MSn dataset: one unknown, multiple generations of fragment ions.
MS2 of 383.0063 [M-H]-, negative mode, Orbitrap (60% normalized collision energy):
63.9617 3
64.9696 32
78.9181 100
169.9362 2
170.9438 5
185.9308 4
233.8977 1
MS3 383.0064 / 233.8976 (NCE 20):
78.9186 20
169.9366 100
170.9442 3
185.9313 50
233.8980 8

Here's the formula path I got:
C15H16BrN2O3S-, minus C9H13N2 gives C6H3BrO3S-
- Assigned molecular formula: C15H17BrN2O3S
- Inferred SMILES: c1(OCCC)cc(S(=O)(=O)NCc2ccncc2)ccc1Br
- Assigned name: 4-bromo-3-propoxy-N-(4-pyridinylmethyl)benzenesulfonamide
